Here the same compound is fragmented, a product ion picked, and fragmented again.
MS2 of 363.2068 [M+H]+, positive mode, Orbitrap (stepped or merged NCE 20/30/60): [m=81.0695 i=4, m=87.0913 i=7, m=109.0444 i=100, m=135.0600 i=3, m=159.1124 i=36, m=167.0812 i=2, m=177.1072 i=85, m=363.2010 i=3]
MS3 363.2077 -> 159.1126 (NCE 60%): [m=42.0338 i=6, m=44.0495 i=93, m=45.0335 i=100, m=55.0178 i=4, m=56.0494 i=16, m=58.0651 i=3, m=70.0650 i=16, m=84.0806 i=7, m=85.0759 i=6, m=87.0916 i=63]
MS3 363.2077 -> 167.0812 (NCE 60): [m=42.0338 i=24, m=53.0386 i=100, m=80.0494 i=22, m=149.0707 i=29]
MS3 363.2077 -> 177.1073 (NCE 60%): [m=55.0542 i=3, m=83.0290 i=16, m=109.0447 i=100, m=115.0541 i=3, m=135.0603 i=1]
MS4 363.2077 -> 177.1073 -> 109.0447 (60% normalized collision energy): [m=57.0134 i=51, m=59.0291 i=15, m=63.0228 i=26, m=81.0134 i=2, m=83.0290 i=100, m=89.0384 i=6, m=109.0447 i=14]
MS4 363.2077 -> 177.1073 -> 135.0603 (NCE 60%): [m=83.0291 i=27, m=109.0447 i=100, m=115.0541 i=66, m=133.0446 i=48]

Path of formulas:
C20H28FN2O3+ -(C13H13FO)-> C7H15N2O2+
C20H28FN2O3+ -(C12H17FO)-> C8H11N2O2+
C20H28FN2O3+ -(C8H14N2O3)-> C12H14F+ -(C5H8)-> C7H6F+
C20H28FN2O3+ -(C8H14N2O3)-> C12H14F+ -(C3H6)-> C9H8F+
Chemical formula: C20H27FN2O3. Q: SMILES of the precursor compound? CC(O)C(=O)N1CCN(C(=O)C2(c3ccc(F)cc3)CCCCC2)CC1.
